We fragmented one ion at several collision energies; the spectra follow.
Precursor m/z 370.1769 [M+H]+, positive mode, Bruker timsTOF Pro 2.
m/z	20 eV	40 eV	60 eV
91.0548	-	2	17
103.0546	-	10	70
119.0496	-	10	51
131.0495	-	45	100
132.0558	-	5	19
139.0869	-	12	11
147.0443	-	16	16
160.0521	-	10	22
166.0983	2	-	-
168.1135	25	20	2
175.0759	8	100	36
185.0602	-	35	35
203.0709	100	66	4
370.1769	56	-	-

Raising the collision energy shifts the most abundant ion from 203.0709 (C12H11O3+) to 131.0495 (C9H7O+).
1. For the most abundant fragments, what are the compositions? 203.0709 C12H11O3+; 185.0602 C12H9O2+; 175.0759 C11H11O2+; 168.1135 C8H14N3O+; 160.0521 C8H6N3O+; 147.0443 C9H7O2+; 139.0869 C7H11N2O+; 131.0495 C9H7O+
2. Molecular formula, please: C20H23N3O4
3. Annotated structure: Cc1noc(C2CCCN(C(=O)C3CC3c3ccc4c(c3)OCCO4)C2)n1
